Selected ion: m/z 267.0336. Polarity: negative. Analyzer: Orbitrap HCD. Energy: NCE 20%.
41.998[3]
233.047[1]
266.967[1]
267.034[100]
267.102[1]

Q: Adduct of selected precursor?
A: [M-H]-
Q: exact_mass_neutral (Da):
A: 268.0419
Q: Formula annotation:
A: C13H8N4OS
Q: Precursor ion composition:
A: C13H7N4OS-
Q: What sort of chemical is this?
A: Organoheterocyclic compounds / Benzothiazoles
Q: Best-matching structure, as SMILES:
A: c12ccc3ncsc3c1C(=Cc1cnc[nH]1)C(=O)N2
